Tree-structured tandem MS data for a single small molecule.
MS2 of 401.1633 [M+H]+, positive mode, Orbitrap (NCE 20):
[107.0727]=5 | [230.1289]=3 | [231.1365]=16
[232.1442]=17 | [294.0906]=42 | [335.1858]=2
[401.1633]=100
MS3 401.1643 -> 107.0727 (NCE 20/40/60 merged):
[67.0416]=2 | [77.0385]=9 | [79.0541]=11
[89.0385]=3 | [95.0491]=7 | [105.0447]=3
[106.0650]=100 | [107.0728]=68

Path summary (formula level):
C20H25N4O3S+ -(C13H16N3O3S)-> C7H9N+
Formula: C20H24N4O3S
Smiles: c1(C2CCC2)noc(-c2c(S(=O)(=O)Nc3ccc(C)cc3)c(C)n(C)c2C)n1
Name: 4-(3-cyclobutyl-1,2,4-oxadiazol-5-yl)-1,2,5-trimethyl-N-(4-methylphenyl)-1H-pyrrole-3-sulfonamide
